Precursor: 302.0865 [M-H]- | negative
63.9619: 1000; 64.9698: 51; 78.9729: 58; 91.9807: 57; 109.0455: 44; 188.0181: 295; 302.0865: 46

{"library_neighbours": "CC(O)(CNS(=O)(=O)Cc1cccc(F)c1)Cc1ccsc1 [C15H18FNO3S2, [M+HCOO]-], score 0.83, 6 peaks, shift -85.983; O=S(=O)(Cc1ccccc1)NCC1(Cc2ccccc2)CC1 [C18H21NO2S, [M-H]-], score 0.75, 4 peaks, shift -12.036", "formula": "C13H18FNO4S", "fragments": "188.0181 C10H6NOS-, 91.9807 CH2NO2S-, 78.9729 HNO2S-, 64.9698 HO2S-, 63.9619 O2S-", "smiles": "C1(O)(CNS(=O)(=O)Cc2cccc(F)c2)CCOCC1", "instrument": "Orbitrap ID-X", "collision_energy": "NCE 45"}
